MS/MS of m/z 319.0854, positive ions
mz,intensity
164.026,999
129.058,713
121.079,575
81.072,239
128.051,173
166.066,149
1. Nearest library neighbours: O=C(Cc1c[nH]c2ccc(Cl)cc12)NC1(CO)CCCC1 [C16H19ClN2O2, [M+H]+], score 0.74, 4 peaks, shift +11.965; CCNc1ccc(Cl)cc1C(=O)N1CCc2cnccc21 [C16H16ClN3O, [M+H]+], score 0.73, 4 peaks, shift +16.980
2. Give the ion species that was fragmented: [M+H-NH3]+
3. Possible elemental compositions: C8H20Cl2FN7O2 (+2.1 ppm), C16H18ClN3O3 (+3.0 ppm), C11H23F2NO4S2 (+3.0 ppm), C14H22FNO3S2 (+6.4 ppm); 75 CHNOPSFCl formulas within 10 ppm
4. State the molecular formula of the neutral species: C16H18ClN3O3
5. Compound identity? (2S,4S)-1-[2-(6-chloro-1H-indol-1-yl)acetyl]-4-methoxypyrrolidine-2-carboxamide
6. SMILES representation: COC1CC(C(N)=O)N(C(=O)Cn2ccc3ccc(Cl)cc32)C1
7. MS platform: Bruker timsTOF Pro 2
8. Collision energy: 60 eV
9. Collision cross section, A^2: 169.1
